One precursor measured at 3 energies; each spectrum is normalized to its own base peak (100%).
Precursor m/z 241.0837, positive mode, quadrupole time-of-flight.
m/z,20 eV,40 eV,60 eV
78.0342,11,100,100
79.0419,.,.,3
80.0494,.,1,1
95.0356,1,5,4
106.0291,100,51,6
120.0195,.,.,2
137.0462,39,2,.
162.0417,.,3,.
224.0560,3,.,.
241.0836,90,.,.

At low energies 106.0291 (C6H4NO+) dominates the spectrum; 78.0342 (C5H4N+) does so at high energies.
Question: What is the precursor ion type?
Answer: [M+H]+
Question: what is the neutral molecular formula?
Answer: C11H8N6O
Question: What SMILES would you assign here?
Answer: O=C(Nc1ccnc2ncnn12)c1cccnc1
